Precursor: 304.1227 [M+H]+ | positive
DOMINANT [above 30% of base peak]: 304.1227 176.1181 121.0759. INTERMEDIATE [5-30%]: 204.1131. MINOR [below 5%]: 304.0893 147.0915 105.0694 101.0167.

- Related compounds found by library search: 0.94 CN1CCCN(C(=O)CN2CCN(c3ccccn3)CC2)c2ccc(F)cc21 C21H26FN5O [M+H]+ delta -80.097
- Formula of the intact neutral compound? C14H17N5OS
- Ring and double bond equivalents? 9
- Does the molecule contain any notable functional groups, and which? amide; tertiary amine; pyridine; piperazine; thiazole
- What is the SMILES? O=C(CN1CCN(c2ccccn2)CC1)Nc1nccs1
- Which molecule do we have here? 1-Pyrazineacetamide, hexahydro-4-(2-pyridinyl)-N-(2-thiazolyl)-
- Which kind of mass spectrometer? Orbitrap ID-X
- Energy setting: NCE 20%
